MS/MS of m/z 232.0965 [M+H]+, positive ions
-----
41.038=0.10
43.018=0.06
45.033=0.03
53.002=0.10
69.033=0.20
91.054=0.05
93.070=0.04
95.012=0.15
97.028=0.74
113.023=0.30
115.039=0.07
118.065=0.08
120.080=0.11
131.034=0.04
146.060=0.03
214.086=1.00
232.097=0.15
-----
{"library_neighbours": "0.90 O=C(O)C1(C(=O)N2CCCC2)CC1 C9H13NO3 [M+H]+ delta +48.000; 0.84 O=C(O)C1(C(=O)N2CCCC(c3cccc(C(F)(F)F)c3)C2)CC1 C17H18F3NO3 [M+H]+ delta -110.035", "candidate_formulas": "C13H13NO3 (-1.4 ppm), C8H14ClN5O (+2.3 ppm), C5H15ClFN5O2 (-2.6 ppm); 7 CHNOPSFCl formulas within 5 ppm", "formula": "C13H13NO3", "diagnostic_ions": "91.054 = benzyl/tropylium", "rdbe": "8", "smiles": "O=C(O)C1(C(=O)N2Cc3ccccc3C2)CC1", "instrument": "Orbitrap ID-X", "collision_energy": "merged NCE 20/30/60"}
